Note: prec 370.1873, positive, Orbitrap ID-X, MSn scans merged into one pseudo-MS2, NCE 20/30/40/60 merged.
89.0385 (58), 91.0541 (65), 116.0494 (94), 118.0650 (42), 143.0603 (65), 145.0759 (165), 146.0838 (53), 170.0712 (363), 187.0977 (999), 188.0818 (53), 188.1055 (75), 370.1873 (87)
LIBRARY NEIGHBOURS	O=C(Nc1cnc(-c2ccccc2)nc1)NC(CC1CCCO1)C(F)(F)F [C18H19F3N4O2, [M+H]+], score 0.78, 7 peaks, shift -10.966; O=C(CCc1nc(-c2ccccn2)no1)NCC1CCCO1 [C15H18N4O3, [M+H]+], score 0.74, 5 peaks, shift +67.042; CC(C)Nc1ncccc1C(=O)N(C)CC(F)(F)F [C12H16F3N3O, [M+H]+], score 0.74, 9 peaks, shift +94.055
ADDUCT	[M+H]+
FORMULA	C19H23N5O3
DIAGNOSTIC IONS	91.0541 = benzyl/tropylium
SMILES	COc1cc(NCc2ccc3nc(N)nc(N)c3c2C)cc(OC)c1OC
NAME	trimetrexate
